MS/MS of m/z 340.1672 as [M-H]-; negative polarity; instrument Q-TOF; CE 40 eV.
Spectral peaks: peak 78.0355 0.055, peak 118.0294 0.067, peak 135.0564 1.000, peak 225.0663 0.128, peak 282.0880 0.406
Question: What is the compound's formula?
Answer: C19H23N3O3
Question: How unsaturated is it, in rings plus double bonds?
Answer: 10
Question: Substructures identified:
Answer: amide, benzene ring, pyridine
Question: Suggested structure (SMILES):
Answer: CNC(=O)c1ccc(C(=O)NC(C)c2ccc(OC(C)C)cc2)cn1
Question: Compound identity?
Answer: N2-methyl-N5-{1-[4-(propan-2-yloxy)phenyl]ethyl}pyridine-2,5-dicarboxamide
